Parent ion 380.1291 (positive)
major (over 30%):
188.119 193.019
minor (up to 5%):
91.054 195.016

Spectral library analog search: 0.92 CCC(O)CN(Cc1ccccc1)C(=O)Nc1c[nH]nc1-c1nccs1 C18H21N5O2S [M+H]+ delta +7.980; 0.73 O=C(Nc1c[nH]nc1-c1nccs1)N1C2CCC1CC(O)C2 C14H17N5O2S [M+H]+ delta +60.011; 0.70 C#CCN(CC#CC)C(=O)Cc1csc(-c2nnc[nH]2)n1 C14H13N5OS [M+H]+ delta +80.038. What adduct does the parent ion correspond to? [M+H]+. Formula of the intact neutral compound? C18H17N7OS. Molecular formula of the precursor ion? C18H18N7OS+. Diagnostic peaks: 91.054 = benzyl/tropylium. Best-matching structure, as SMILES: C(=O)(Nc1c[nH]nc1-c1nccs1)N(Cc1ccccc1)Cc1cc[nH]n1. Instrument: Bruker timsTOF Pro 2. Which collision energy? 20 eV. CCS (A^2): 186.7.
